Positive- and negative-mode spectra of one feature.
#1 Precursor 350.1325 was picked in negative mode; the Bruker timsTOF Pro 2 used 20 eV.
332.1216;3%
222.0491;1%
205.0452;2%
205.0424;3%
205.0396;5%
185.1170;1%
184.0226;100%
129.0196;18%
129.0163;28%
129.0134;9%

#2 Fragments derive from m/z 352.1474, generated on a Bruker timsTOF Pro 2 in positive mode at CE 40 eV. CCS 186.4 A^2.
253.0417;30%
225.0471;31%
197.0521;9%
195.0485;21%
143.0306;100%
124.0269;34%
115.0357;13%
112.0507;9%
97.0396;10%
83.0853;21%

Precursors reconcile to 351.1398 from 350.1325 as [M-H]-; 351.1401 from 352.1474 as [M+H]+.
{"formula": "C17H19F2N3O3", "fragments": "from the [M+H]+ precursor, 253.0417 C11H7F2N2O3+; 225.0471 C10H7F2N2O2+; 143.0306 C7H5F2O+; 124.0269 C5H4N2O2+; 83.0853 C6H11+", "smiles": "O=C(Cc1noc(COc2cc(F)cc(F)c2)n1)NC1CCCCC1", "name": "N-cyclohexyl-2-{5-[(3,5-difluorophenoxy)methyl]-1,2,4-oxadiazol-3-yl}acetamide"}
